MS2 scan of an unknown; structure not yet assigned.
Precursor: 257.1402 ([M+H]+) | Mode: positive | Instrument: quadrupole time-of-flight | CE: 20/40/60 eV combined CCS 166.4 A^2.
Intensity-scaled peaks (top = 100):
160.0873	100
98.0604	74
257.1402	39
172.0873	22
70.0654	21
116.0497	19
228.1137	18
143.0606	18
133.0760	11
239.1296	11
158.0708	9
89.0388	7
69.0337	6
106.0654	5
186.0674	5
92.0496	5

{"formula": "C14H16N4O", "groups": "amide; secondary amine; benzene ring; pyrrolidine; pyrazole", "smiles": "O=C(Nc1cccc(-c2cc[nH]n2)c1)C1CCNC1", "name": "N-[3-(1H-pyrazol-3-yl)phenyl]pyrrolidine-3-carboxamide"}
